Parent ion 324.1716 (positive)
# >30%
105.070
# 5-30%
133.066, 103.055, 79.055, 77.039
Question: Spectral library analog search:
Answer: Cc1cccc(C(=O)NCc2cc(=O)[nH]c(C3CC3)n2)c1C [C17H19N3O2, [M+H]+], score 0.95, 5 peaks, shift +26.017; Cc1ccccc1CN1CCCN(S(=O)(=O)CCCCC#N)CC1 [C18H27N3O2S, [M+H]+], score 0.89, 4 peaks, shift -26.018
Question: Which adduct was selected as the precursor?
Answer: [M+H]+
Question: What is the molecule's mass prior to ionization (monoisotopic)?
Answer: 323.1634
Question: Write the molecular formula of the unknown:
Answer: C19H21N3O2
Question: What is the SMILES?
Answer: Cc1cccc(C(=O)Nc2ccccc2CN2CCNC2=O)c1C
Question: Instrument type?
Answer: Bruker timsTOF Pro 2
Question: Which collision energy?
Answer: 60 eV
Question: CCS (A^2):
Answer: 176.6
